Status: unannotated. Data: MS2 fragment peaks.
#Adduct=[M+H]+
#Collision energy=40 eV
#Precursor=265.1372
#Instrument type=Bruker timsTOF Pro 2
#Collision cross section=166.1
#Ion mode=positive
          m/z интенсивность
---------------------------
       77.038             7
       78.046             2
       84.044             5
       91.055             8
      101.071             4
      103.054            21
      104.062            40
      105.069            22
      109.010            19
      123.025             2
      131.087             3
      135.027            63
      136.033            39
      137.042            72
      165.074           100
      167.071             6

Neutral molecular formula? C14H20N2OS. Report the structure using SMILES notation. CCSc1ccc(C(C)NC(=O)N2CCC2)cc1.
